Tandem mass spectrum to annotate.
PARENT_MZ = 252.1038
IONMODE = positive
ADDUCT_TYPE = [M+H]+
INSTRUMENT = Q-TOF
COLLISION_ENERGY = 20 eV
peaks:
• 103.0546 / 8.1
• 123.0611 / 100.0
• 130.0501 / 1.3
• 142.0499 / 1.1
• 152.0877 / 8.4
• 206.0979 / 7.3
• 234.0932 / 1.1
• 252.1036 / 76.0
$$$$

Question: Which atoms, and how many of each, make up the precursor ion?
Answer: C13H15FNO3+
Question: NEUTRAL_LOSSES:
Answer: CH2O2 (formic acid (or H2O + CO)) to 206.0979
Question: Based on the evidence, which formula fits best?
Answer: C13H14FNO3
Question: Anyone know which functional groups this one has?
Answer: carboxylic acid, lactam, benzene ring, aryl fluoride
Question: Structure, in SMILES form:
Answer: O=C(O)C1CC(=O)N(CCc2ccc(F)cc2)C1
